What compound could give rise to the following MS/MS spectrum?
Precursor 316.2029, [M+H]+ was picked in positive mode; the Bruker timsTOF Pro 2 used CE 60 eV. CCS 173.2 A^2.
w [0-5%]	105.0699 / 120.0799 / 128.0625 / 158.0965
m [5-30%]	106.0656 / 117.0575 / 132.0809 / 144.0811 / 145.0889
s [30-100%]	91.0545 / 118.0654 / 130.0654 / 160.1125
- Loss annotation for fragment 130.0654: C9H18N2O2
- Which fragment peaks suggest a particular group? 91.0545 = benzyl/tropylium
- So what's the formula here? C18H25N3O2
- Rings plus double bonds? 8
- Structural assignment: CC1CCc2ccccc2N1CCC(=O)NC1CCN(C)C1=O
